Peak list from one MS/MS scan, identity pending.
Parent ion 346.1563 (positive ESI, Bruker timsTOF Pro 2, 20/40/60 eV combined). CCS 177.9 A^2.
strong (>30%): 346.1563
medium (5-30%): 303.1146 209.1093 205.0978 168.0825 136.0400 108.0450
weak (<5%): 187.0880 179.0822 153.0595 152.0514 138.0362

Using [M+H]+, the arithmetic 346.1563 - 1.0073 gives 345.1490 Da for M.
Of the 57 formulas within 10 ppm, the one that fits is C18H20FN3O3 (+0.4 ppm, RDBE 10).
Annotated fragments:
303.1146 C16H16FN2O3+, loss of C2H5N
209.1093 C11H14FN2O+, loss of C7H7NO2
168.0825 C9H11FNO+, loss of C9H10N2O2
Rough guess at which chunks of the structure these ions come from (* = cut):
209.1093 *N1CCN(c2cc(OC)ccc2F)CC1
Here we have 4-[4-(2-fluoro-5-methoxyphenyl)piperazine-1-carbonyl]-6-methylpyridin-2-ol, C18H20FN3O3, whose SMILES is COc1ccc(F)c(N2CCN(C(=O)c3cc(C)nc(O)c3)CC2)c1.
